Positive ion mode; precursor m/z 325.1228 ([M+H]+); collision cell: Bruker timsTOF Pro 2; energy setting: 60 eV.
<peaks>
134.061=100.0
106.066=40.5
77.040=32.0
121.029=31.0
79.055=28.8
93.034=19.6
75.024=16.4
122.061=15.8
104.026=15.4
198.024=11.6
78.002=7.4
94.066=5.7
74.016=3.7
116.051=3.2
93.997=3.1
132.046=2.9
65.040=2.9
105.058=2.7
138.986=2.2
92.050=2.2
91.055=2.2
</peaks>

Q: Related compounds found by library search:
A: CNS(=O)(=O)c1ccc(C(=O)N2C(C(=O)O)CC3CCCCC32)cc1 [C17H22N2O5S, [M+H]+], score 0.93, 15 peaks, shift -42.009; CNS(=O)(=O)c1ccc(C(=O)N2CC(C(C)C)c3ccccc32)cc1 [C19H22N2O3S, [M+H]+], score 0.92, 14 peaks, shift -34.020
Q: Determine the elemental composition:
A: C15H20N2O4S
Q: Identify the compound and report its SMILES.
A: CNS(=O)(=O)c1ccc(C(=O)N2CCC3(CCOC3)C2)cc1
